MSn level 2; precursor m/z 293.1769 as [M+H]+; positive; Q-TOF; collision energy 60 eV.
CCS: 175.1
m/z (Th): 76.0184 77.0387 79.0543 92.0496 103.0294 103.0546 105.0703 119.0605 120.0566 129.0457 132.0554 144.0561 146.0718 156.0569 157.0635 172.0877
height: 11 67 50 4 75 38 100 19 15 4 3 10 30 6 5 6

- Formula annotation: C18H20N4
- Suggested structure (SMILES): c1ccc(CCN2CCN(c3cc(C#N)ccn3)CC2)cc1
